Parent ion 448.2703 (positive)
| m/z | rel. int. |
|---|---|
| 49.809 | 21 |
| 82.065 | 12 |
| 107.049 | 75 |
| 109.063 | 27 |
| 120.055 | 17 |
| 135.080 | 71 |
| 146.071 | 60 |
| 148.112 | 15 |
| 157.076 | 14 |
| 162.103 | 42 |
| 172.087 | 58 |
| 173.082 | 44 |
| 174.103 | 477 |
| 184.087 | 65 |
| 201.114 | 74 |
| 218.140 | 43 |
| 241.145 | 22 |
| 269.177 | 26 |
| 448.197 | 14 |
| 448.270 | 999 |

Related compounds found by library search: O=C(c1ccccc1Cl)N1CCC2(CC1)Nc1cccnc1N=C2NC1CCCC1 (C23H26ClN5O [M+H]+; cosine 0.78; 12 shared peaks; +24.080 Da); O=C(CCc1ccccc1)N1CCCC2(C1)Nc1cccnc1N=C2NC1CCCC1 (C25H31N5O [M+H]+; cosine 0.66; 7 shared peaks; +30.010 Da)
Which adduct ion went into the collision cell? [M+H]+
From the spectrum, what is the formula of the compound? C26H33N5O2
Elemental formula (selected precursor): C26H34N5O2+
Main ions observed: 201.114 C11H13N4+; 184.087 C11H10N3+; 174.103 C10H12N3+; 173.082 C9H9N4+; 172.087 C10H10N3+; 146.071 C8H8N3+; 135.080 C9H11O+; 107.049 C7H7O+
Which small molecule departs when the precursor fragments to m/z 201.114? C15H21NO2
Are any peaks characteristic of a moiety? 107.049 = hydroxybenzyl
Class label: Benzenoids > Benzene and substituted derivatives
Write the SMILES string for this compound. CCOc1ccc(CC(=O)N2CCC3(CC2)Nc2cccnc2N=C3NC2CCCC2)cc1
What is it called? 1-[3'-(CYCLOPENTYLAMINO)-1'H-SPIRO[PIPERIDINE-4,2'-PYRIDO[2,3-B]PYRAZIN]-1-YL]-2-(4-ETHOXYPHENYL)ETHAN-1-ONE
Which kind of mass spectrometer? Orbitrap ID-X
Collision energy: stepped or merged NCE 20/60
